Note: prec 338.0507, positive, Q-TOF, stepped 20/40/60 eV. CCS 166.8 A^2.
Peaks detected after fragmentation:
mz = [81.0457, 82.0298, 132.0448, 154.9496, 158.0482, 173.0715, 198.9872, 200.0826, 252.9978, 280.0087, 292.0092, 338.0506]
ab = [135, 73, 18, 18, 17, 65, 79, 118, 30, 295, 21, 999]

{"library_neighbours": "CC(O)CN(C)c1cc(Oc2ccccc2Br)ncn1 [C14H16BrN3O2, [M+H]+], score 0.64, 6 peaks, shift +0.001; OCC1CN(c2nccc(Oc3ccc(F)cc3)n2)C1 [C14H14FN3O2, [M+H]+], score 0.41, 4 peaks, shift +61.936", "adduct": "[M+H]+", "neutral_mass": "337.0426", "formula": "C14H16BrN3O2", "groups": "alcohol; benzene ring; pyrimidine; aryl bromide", "smiles": "c1ccc(Br)c(Oc2cc(N(C)C(C)CO)ncn2)c1"}
